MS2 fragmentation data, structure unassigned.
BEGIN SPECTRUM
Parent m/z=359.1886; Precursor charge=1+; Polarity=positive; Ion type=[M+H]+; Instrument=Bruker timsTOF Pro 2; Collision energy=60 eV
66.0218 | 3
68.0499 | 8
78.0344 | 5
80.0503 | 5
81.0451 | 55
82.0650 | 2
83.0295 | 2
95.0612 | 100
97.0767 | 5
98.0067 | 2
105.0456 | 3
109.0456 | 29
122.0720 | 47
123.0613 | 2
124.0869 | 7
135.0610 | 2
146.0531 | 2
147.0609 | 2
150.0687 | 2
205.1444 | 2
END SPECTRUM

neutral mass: 358.1805
precursor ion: C19H24FN4O2+
formula: C19H23FN4O2
rdbe: 10
groups: amide, alcohol, aniline nitrogen, benzene ring, pyrrolidine, pyrimidine, aryl fluoride
smiles: CNc1nc(C)cc(C(=O)N2CCC(CO)(Cc3ccc(F)cc3)C2)n1
